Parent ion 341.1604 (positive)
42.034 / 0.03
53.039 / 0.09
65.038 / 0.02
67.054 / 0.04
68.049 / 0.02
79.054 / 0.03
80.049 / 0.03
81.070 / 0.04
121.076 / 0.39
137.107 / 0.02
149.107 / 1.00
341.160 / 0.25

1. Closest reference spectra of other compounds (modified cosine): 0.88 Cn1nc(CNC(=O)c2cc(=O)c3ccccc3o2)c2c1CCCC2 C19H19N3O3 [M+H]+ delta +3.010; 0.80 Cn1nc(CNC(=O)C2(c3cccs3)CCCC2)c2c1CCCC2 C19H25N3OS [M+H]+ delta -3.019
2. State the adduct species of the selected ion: [M+H]+
3. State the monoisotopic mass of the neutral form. 340.1535
4. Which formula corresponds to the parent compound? C18H20N4O3
5. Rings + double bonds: 11
6. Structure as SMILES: Cn1nc(CNC(=O)Cn2c(=O)oc3ccccc32)c2c1CCCC2
7. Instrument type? Orbitrap ID-X, MSn scans merged into one pseudo-MS2
8. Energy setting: stepped or merged NCE 20/30/40/60
